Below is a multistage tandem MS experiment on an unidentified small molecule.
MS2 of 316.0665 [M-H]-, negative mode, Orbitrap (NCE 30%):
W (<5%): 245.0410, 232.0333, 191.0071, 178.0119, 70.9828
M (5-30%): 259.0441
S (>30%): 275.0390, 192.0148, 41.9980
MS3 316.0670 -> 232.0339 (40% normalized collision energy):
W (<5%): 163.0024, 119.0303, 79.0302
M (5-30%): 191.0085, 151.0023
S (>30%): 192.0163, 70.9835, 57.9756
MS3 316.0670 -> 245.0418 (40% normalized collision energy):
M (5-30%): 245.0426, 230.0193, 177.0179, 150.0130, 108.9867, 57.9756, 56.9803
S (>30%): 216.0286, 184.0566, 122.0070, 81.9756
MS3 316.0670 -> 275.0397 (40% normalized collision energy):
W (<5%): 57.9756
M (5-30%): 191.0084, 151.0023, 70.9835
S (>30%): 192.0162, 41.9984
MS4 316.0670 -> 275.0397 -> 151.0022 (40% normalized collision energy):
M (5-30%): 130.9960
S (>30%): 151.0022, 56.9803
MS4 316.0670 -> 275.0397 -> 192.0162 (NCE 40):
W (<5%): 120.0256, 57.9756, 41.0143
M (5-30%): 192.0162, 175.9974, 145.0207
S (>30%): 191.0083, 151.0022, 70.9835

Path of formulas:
C14H11FN5OS- -(C3H4N2O)-> C11H7FN3S-
C14H11FN5OS- -(C2H3N)-> C12H8FN4OS- -(C3H3N2O)-> C9H5FN2S-
Q: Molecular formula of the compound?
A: C14H12FN5OS
Q: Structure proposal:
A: CC(=NNc1nc(-c2ccc(F)cc2)cs1)c1nonc1C
Q: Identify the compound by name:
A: N-[4-(4-Fluoro-phenyl)-3H-thiazol-2-ylidene]-N'-[1-(4-methyl-furazan-3-yl)-ethylidene]-hydrazine
